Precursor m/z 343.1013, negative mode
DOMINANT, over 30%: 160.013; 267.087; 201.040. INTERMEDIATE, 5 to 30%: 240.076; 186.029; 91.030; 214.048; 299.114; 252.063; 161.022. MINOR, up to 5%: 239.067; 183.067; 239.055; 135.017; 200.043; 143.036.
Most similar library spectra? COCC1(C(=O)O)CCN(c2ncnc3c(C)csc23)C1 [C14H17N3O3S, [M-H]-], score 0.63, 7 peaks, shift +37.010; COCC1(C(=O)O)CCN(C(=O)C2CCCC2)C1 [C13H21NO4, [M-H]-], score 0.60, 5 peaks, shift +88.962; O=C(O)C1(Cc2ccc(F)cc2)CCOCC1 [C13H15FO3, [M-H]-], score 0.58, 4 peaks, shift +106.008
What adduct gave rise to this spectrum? [M-H]-
So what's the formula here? C14H15F3N4O3
Major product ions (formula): 267.087 C12H10F3N4-, 240.076 C11H9F3N3-, 201.040 C7H4F3N4-
Proposed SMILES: COCC1(C(=O)O)CCN(c2nccn3nc(C(F)(F)F)cc23)C1
Which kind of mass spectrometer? Bruker timsTOF Pro 2
CE: 40 eV
CCS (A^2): 178.3
